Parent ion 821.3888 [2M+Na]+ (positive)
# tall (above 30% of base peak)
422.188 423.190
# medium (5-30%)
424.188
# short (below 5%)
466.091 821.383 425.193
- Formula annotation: C22H29N3O2S
- Elemental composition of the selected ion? C44H58N6NaO4S2+
- MS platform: Bruker timsTOF Pro 2
- Energy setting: stepped 20/40/60 eV
- Collision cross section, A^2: 274.1
